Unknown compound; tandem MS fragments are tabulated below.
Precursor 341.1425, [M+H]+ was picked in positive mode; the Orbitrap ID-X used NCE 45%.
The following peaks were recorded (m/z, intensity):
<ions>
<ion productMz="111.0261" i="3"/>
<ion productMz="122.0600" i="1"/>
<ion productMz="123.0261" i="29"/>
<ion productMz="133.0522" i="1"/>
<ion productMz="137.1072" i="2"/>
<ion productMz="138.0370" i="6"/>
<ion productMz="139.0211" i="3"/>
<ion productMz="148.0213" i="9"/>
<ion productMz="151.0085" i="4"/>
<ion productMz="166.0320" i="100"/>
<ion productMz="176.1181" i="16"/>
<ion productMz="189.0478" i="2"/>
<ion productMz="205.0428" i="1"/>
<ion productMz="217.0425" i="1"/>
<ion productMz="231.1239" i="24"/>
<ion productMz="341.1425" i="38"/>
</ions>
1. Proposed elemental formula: C18H20N4OS
2. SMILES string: CC(C)(C)c1cn2nc(C(=O)N3CCc4sccc4C3)ccc2n1
3. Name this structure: 2-tert-butyl-6-{4H,5H,6H,7H-thieno[3,2-c]pyridine-5-carbonyl}imidazo[1,2-b]pyridazine
